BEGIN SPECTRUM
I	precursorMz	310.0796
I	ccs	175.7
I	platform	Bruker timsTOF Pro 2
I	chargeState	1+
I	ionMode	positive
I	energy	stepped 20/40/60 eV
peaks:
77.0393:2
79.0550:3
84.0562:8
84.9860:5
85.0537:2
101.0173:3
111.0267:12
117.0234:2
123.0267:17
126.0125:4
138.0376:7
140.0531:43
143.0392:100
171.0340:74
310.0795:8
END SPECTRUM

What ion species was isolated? [M+H]+. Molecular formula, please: C12H15N5OS2. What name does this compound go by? 2-[(5-amino-4H-1,2,4-triazol-3-yl)sulfanyl]-1-{4H,5H,6H,7H-thieno[3,2-c]pyridin-5-yl}propan-1-one. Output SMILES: CC(Sc1nnc(N)[nH]1)C(=O)N1CCc2sccc2C1.
